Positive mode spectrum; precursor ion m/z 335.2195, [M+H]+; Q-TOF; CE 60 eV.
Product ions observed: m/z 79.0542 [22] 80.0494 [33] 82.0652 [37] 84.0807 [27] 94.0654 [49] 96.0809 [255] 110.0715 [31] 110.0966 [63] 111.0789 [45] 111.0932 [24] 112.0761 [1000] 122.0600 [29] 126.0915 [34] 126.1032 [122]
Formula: C16H26N6O2
Smiles: Cc1noc(CC2(O)CCCN(Cc3nnc(C(C)C)n3C)C2)n1
